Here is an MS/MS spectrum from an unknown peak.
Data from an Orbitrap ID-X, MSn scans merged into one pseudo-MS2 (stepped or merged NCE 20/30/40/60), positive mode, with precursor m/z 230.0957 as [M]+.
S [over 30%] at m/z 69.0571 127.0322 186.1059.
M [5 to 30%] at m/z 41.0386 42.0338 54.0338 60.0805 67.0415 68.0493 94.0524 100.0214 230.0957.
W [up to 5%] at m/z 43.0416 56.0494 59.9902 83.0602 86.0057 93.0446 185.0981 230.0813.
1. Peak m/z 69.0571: C4H7N+
2. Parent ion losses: CO2 (carbon dioxide) to 186.1059
3. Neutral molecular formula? C9H16N3O2S+
4. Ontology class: Amino acids, peptides, and analogues
5. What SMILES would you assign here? C[N+](C)(C)C(Cc1c[nH]c(=S)[nH]1)C(=O)O
6. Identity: trimethyl-[(2S)-1-oxidanyl-1-oxidanylidene-3-(2-sulfanylidene-1,3-dihydroimidazol-4-yl)propan-2-yl]azanium
7. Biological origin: Caenorhabditis elegans
